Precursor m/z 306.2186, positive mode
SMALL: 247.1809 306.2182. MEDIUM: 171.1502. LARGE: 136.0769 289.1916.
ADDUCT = [M+H]+
FORMULA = C17H27N3O2
PRECURSOR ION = C17H28N3O2+
SMILES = CC(C)c1[nH]ccc1C(=O)NC(CC(N)=O)C1CCCCC1
INSTRUMENT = Bruker timsTOF Pro 2
COLLISION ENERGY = 20 eV
CCS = 179.3
